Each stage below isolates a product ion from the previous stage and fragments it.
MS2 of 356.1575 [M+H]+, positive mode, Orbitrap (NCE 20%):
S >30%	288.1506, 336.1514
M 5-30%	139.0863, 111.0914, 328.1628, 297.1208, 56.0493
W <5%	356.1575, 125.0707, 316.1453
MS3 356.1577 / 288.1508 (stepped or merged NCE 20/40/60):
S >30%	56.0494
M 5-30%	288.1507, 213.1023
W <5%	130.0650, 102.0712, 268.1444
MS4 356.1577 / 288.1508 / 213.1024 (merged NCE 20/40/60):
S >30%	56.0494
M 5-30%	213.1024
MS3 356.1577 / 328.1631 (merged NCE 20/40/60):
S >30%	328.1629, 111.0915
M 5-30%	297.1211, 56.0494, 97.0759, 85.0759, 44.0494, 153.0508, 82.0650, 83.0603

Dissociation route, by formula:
C17H21F3N3O2+, minus CH2F2O gives C16H19FN3O+, minus C3H6FN gives C13H13N2O+
C17H21F3N3O2+, minus CO gives C16H21F3N3O+
{"formula": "C17H20F3N3O2", "smiles": "O=C1CN(C2CN(C(=O)CCc3ccc(C(F)(F)F)cc3)C2)CCN1"}
